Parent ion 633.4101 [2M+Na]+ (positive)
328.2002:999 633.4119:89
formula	C17H27N3O2
instrument	Bruker timsTOF Pro 2
collision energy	stepped 20/40/60 eV
ccs	248.5
